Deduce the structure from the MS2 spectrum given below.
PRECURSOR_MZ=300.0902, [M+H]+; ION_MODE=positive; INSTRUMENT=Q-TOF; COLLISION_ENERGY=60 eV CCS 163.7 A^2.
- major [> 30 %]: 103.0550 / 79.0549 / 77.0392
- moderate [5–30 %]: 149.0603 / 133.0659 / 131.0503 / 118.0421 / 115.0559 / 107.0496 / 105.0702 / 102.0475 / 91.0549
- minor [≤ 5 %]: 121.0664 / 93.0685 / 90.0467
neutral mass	299.0827
precursor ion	C13H18NO5S+
fragments	103.0550 C8H7+; 79.0549 C6H7+; 77.0392 C6H5+
diagnostic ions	91.0549 = benzyl/tropylium, 77.0392 = phenyl
formula	C13H17NO5S
smiles	CC1Cc2cc(S(=O)(=O)N(C)C(C)C(=O)O)ccc2O1
name	2-(N-methyl-2-methyl-2,3-dihydro-1-benzofuran-5-sulfonamido)propanoic acid
